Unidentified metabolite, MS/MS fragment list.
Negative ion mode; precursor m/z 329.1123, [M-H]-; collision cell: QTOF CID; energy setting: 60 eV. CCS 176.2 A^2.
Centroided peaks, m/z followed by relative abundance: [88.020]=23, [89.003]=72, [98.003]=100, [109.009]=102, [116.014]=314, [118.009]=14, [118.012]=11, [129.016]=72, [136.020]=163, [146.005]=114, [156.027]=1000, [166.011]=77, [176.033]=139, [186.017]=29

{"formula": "C15H17F3N2O3", "smiles": "C(=O)(Nc1cc(C(F)(F)F)ccc1O)C(C)NC(=O)C1CCC1"}
